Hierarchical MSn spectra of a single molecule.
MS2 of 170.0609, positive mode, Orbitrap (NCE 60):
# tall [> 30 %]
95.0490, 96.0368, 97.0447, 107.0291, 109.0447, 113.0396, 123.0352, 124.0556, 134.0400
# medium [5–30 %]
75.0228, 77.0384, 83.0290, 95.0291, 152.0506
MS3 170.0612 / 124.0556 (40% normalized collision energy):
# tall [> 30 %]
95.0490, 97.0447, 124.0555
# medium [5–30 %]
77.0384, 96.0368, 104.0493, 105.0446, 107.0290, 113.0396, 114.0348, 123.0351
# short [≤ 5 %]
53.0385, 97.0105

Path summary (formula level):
C8H9FNO2+, minus CH2O2 gives C7H7FN+
1. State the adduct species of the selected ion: [M+H]+
2. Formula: C8H8FNO2
3. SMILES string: CNc1ccc(F)cc1C(=O)O
